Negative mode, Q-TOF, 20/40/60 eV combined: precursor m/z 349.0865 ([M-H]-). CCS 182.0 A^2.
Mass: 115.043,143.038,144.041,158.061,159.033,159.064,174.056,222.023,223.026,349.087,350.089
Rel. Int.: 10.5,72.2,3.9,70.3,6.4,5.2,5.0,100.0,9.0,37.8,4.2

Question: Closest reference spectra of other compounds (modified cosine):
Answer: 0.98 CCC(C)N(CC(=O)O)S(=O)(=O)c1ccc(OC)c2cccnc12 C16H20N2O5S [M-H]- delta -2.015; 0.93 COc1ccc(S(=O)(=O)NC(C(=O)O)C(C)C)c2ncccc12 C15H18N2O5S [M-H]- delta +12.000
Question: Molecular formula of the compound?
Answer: C16H18N2O5S
Question: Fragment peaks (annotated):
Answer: 222.023 C10H8NO3S-, 158.061 C10H8NO-, 115.043 C8H5N-
Question: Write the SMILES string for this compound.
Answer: c12ncccc1c(OC)ccc2S(=O)(=O)N1CCCCC1C(=O)O
